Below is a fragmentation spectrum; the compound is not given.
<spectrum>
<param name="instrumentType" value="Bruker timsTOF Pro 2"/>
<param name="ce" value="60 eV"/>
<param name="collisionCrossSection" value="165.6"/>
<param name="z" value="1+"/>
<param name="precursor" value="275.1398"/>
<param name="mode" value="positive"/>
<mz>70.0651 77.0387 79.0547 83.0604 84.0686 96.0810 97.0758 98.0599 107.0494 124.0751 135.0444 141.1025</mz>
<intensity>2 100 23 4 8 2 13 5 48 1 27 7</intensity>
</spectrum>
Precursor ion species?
[M+H]+
So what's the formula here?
C15H18N2O3
Structure, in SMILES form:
Cc1ccc(O)c(C(=O)N2CCN3C(=O)CCC3C2)c1
What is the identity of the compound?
2-(2-hydroxy-5-methylbenzoyl)-octahydropyrrolo[1,2-a]pyrazin-6-one
